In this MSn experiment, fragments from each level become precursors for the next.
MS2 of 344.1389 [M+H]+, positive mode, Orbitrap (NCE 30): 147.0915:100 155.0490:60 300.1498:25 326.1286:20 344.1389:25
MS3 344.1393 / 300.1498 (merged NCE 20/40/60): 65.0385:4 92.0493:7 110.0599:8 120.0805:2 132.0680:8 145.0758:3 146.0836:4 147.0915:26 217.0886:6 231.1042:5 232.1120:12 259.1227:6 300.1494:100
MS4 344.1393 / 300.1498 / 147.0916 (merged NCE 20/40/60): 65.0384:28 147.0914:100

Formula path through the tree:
C21H18N3O2+, minus CO2 gives C20H18N3+, minus C11H7N gives C9H11N2+
Which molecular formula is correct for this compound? C21H17N3O2. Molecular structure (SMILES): Cc1nc2cccc(C)n2c(=O)c1NC(=O)c1ccc2ccccc2c1.
